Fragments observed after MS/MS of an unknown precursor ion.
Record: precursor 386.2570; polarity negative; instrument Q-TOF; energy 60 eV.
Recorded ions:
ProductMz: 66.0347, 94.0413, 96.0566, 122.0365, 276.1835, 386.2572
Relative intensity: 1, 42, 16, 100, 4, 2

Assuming [M-H]-, subtracting the adduct gives 386.2570 + 1.0073 = 387.2643 Da for the neutral.
Filtering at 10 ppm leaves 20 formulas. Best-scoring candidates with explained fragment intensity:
C21H33N5O2 +2.2 ppm, 100%
C16H34ClN9 +4.4 ppm, 100%
C20H37NO6 +5.7 ppm, 100%
C16H31F2N9 -7.2 ppm, 100%
No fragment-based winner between C21H33N5O2 and C16H34ClN9; C21H33N5O2 is assigned (+2.2 ppm, RDBE 8).
Annotated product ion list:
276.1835 C14H22N5O-, loss of C7H10O
122.0365 C5H4N3O-, loss of C16H28N2O
96.0566 C4H6N3-, loss of C17H26N2O2
94.0413 C4H4N3-, loss of C17H28N2O2
Output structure Cc1n[nH]c(CC(=O)N2CCCC(C3CCN(C(=O)C4CCCCC4)C3)C2)n1, formula C21H33N5O2.
